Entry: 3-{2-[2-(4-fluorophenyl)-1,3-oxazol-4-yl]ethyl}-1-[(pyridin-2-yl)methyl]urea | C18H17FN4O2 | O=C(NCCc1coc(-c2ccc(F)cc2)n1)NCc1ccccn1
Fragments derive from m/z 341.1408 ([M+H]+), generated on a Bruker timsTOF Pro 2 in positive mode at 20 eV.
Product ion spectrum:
92.0500;12 = C6H6N+ | 109.0766;54 | 135.0560;100 | 178.0672;33 = C10H9FNO+ | 190.0669;2 = C11H9FNO+ | 207.0934;88 = C11H12FN2O+ | 233.0729;22 = C12H10FN2O2+ | 341.1412;7 = C18H18FN4O2+
